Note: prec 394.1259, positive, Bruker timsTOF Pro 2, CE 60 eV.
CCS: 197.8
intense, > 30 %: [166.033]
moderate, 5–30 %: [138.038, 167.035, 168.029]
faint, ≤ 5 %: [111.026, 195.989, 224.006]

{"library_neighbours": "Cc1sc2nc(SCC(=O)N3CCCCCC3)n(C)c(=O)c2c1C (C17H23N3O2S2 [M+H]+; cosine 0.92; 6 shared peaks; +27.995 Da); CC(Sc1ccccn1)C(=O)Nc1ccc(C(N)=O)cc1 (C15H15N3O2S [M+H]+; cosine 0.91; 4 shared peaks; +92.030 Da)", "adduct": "[M+H]+", "formula": "C18H23N3O3S2", "fragments": "195.989 C8H6NOS2+, 138.038 C7H8NS+", "groups": "amide; thioether; thiophene; pyrimidine", "smiles": "C=CCn1c(SCC(=O)NCC2CCCO2)nc2sc(C)c(C)c2c1=O"}
